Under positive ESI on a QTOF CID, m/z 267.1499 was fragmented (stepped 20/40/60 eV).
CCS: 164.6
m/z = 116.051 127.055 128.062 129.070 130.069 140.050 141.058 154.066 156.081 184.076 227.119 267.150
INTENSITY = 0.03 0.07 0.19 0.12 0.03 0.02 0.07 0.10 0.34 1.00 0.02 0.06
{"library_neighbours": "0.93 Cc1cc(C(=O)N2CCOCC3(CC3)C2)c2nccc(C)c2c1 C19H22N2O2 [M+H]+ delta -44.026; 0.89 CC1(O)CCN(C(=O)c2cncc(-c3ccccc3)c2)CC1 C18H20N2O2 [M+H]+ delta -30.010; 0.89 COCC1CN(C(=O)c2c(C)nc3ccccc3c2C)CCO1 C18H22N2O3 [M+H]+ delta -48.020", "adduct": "[M+H]+", "candidate_formulas": "C17H18N2O (+2.7 ppm), C12H24FO3P (-7.8 ppm), C10H15FN8 (+8.5 ppm), C14H22N2OS (-10.0 ppm); 14 CHNOPSFCl formulas within 10 ppm", "formula": "C17H18N2O", "precursor_ion": "C17H19N2O+", "smiles": "C#CC(C)N(C)C(=O)c1cc(C)cc2c(C)ccnc12"}
